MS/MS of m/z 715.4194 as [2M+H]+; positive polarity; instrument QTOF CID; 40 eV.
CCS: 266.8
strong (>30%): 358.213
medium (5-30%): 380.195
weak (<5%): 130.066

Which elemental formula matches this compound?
C20H27N3O3
Annotation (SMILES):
O=C(C)Nc1cc(NC(C)=O)cc(C(=O)N2CCC3CCCCC3C2)c1
